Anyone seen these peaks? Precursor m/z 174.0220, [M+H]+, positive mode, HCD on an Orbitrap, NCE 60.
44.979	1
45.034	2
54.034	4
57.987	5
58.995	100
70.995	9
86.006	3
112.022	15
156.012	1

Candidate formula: C6H7NO3S
Assigned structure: CC(O)c1ncc(C(=O)O)s1
